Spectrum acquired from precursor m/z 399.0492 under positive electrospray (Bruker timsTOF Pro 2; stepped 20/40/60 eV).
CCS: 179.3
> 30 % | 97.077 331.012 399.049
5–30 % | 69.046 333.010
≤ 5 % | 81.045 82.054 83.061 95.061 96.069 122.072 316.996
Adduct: [M+H]+
Formula: C15H19BrN4O2S
Smiles: Cc1c(Br)cccc1S(=O)(=O)N1CCN(C)C(c2ncc[nH]2)C1
Name: 4-(3-bromo-2-methylbenzenesulfonyl)-2-(1H-imidazol-2-yl)-1-methylpiperazine
